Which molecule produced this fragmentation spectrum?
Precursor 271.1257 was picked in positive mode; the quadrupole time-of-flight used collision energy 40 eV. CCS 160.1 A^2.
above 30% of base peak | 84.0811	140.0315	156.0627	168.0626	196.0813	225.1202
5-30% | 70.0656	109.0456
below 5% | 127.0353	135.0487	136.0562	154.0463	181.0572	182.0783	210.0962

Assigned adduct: [M+H]+. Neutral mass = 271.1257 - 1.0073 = 270.1184 Da.
Taking C13H16F2N2O2 from the 20 candidates at 10 ppm (+1.6 ppm error, RDBE 6).
Proposed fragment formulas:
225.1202 C12H15F2N2+, loss of formic acid (or H2O + CO) (CH2O2)
196.0813 C10H10F2N2+, loss of C3H7O2
181.0572 C9H7F2N2+, loss of C4H10O2
168.0626 C9H8F2N+, loss of C4H9NO2
156.0627 C8H8F2N+, loss of C5H9NO2
140.0315 C7H4F2N+, loss of C6H13NO2
136.0562 C8H7FN+, loss of C5H10FNO2
84.0811 C5H10N+, loss of C8H7F2NO2
70.0656 C4H8N+, loss of C9H9F2NO2
Fragment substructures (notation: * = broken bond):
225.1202 *C(C)N1CCN(c2cc(F)ccc2F)CC1
196.0813 *N1CCN(c2cc(F)ccc2F)CC1
The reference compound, CC(C(=O)O)N1CCN(c2cc(F)ccc2F)CC1, has the formula C13H16F2N2O2.
